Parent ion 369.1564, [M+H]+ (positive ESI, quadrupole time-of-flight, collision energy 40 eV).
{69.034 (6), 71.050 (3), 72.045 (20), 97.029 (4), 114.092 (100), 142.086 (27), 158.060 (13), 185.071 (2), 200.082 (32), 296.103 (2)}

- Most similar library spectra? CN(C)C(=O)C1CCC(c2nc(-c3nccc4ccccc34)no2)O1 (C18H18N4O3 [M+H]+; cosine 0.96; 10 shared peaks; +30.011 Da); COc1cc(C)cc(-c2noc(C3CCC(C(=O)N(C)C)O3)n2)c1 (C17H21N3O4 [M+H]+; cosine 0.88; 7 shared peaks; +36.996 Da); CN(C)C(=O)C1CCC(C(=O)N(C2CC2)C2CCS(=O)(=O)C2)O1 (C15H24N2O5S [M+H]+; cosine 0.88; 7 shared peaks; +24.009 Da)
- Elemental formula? C19H20N4O4
- Major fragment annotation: 200.082 C11H10N3O+, 158.060 C10H8NO+, 142.086 C7H12NO2+, 114.092 C6H12NO+, 72.045 C3H6NO+
- Substructures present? amide; methoxy; benzene ring; pyridine
- SMILES: COc1ccc2nc(-c3noc(C4CCC(C(=O)N(C)C)O4)n3)ccc2c1
